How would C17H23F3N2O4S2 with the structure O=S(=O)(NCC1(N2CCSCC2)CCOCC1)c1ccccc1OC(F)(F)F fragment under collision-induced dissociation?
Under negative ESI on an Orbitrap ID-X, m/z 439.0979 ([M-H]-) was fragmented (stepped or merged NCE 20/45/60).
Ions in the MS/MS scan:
mz,intensity,formula
63.9619,23,O2S-
64.9697,50,HO2S-
84.9901,999,CF3O-
175.0536,30,
224.9829,86,
239.9938,25,
379.0941,85,C15H18F3N2O4S-
439.0978,400,C17H22F3N2O4S2-
